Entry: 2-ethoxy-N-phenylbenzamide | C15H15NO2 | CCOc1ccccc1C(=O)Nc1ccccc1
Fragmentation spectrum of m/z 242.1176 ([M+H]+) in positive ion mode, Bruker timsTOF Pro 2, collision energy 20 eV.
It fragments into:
m/z = 149.060, y = 1.00, label = C9H9O2+
m/z = 121.065, y = 0.48, label = C8H9O+
m/z = 121.029, y = 0.11, label = C7H5O2+
m/z = 242.118, y = 0.09, label = C15H16NO2+
m/z = 131.050, y = 0.08, label = C9H7O+
m/z = 214.087, y = 0.04, label = C13H12NO2+
CCS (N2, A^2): 153.0
